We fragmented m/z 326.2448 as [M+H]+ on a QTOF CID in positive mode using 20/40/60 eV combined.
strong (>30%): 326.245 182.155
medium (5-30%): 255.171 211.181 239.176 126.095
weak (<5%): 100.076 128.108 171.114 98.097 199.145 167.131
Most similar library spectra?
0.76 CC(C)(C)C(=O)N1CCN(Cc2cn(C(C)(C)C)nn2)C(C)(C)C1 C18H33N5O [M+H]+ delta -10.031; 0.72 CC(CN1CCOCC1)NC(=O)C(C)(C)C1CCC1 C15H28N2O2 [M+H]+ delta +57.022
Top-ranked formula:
C17H31N3O3
Annotated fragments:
255.171 C13H23N2O3+; 211.181 C12H23N2O+; 182.155 C11H20NO+
Q: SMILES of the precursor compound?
CC(C)(C)C(=O)N1CCN(CC(=O)N2CCOCC2)C(C)(C)C1
